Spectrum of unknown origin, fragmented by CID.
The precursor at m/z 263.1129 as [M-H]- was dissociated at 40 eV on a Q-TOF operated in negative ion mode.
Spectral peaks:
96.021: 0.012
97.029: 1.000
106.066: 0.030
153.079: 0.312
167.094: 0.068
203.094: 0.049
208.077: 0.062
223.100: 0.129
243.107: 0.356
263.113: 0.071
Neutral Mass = 264.1198
Precursor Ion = C10H14F3N4O-
Fragments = 243.107 C10H13F2N4O-, 223.100 C10H12FN4O-, 167.094 C7H11N4O-, 153.079 C6H9N4O-, 97.029 C3H4F3-
Neutral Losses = FH (hydrogen fluoride) to 243.107
Formula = C10H15F3N4O
Rdbe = 4
Groups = tertiary amine; pyrrolidine; trifluoromethyl
Smiles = CC1(C)C(C(F)(F)F)CCN1Cc1nc(=O)[nH][nH]1
